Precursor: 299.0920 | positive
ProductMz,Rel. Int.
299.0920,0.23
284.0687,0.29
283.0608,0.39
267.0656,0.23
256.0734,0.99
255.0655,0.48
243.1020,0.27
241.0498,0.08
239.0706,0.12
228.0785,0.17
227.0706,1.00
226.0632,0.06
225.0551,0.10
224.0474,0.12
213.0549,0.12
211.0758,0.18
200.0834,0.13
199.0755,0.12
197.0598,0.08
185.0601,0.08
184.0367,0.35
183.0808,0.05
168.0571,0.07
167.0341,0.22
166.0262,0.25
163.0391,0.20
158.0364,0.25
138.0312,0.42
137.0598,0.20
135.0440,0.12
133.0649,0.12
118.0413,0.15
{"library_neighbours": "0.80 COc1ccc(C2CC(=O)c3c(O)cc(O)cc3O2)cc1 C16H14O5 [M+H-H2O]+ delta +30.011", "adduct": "[M+H]+", "formula": "C17H14O5", "precursor_ion": "C17H15O5+", "fragments": "284.0687 C16H12O5+; 283.0608 C16H11O5+; 267.0656 C16H11O4+; 256.0734 C15H12O4+; 255.0655 C15H11O4+; 227.0706 C14H11O3+; 163.0391 C9H7O3+; 158.0364 C10H6O2+", "class": "Phenylpropanoids and polyketides > Isoflavonoids", "smiles": "COc1ccc(-c2coc3cc(OC)cc(O)c3c2=O)cc1", "instrument": "Orbitrap ID-X", "collision_energy": "NCE 60%"}
